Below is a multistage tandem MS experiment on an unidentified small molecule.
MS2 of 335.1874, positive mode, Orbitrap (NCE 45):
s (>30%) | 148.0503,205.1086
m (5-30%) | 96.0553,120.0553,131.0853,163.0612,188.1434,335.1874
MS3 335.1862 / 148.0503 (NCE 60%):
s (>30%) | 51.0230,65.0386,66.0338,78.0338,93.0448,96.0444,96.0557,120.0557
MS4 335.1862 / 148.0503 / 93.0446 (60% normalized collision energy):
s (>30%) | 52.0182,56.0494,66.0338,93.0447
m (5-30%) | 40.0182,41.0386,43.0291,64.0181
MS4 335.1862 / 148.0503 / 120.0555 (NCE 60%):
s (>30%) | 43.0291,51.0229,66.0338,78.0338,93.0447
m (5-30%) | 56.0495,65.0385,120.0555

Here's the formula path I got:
C20H23N4O+, minus C13H17N gives C7H6N3O+, minus C2HNO gives C5H5N2+
C20H23N4O+, minus C13H17N gives C7H6N3O+, minus CO gives C6H6N3+
Precursor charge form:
[M+H]+
Candidate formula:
C20H22N4O
Any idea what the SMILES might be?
C1c2ccccc2CCC1N(CCC)C(=O)c1ccc2nncn2c1
Assigned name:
N-propyl-N-(1,2,3,4-tetrahydronaphthalen-2-yl)-[1,2,4]triazolo[4,3-a]pyridine-6-carboxamide
